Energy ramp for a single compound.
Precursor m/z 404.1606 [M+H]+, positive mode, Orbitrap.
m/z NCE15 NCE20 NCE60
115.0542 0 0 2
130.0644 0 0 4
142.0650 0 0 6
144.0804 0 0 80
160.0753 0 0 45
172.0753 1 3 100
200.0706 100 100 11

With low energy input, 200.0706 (C12H10NO2+) is the prominent product ion; with high energy input, 172.0753 (C11H10NO+) is.
{"fragments": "200.0706 C12H10NO2+, 172.0753 C11H10NO+, 160.0753 C10H10NO+, 144.0804 C10H10N+", "formula": "C23H21N3O4", "smiles": "Cc1cc(=O)n(CC(=O)NC(Cc2c[nH]c3ccccc23)C(=O)O)c2ccccc12"}
